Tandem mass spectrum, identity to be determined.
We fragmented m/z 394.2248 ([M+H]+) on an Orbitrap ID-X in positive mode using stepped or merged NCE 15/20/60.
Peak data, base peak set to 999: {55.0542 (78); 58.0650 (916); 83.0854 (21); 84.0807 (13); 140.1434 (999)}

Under [M+H]+, neutral M equals 394.2248 - 1.0073 = 393.2175 Da.
5 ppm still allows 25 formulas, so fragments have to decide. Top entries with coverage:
C16H33Cl2N7 +0.2 ppm, 100%
C19H28FN5O3 -0.2 ppm, 100%
C22H27N5O2 +2.7 ppm, 100%
C17H28ClN9 +4.8 ppm, 100%
C22H27N5O2 and C16H33Cl2N7 tie on the fragments. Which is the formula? C22H27N5O2 (+2.7 ppm, RDBE 12).
Proposed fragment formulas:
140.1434 C9H18N+, loss of C13H10N4O2
58.0650 C3H8N+, loss of C19H20N4O2
55.0542 C4H7+, loss of C18H21N5O2
Here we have Branaplam, C22H27N5O2, whose SMILES is CC1(C)CC(Oc2ccc(-c3ccc(-c4cn[nH]c4)cc3O)nn2)CC(C)(C)N1.
